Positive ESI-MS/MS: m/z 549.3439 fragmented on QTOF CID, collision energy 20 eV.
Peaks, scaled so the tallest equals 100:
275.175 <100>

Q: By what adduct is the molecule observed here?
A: [2M+H]+
Q: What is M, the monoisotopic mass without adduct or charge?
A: 274.1681
Q: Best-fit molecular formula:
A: C16H22N2O2
Q: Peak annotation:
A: 275.175 C16H23N2O2+
